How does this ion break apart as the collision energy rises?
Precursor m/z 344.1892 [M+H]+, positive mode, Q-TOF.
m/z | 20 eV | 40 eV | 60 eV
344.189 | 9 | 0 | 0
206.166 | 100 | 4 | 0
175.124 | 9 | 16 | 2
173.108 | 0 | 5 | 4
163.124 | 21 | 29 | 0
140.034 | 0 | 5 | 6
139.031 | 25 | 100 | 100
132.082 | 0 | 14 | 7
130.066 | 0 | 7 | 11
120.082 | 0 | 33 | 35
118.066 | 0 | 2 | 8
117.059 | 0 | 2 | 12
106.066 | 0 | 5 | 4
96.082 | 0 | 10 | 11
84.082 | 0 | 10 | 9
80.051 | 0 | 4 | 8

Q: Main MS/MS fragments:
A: 139.031 C6H4FN2O+, 96.082 C6H10N+, 84.082 C5H10N+
Q: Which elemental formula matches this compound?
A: C18H22FN5O
Q: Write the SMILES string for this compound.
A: C1CC(CN(C)C(=O)Nc2ccncc2F)C(c2cccnc2)N1C
